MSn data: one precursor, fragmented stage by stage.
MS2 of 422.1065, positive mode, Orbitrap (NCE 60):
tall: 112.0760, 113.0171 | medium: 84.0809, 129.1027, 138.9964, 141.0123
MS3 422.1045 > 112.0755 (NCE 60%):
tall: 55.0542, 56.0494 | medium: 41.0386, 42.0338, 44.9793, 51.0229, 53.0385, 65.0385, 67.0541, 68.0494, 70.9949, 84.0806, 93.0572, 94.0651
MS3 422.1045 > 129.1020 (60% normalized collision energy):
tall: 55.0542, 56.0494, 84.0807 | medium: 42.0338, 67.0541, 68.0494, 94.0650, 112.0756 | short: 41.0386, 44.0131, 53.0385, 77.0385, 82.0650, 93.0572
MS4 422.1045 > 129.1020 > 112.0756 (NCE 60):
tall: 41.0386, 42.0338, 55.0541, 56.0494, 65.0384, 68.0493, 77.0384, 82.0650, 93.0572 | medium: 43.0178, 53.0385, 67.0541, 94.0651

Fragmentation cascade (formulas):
C18H21ClN5O3S+ -(C12H11ClN4O2S)-> C6H10NO+
C18H21ClN5O3S+ -(C12H8ClN3O2S)-> C6H13N2O+ -(H3N)-> C6H10NO+
{"adduct": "[M+H]+", "formula": "C18H20ClN5O3S", "name": "1-[2-(2-{[(4-CHLOROPHENYL)CARBAMOYL]AMINO}-1,3-THIAZOL-4-YL)ACETYL]PIPERIDINE-4-CARBOXAMIDE", "smiles": "c1cc(NC(=O)Nc2nc(CC(=O)N3CCC(C(N)=O)CC3)cs2)ccc1Cl"}
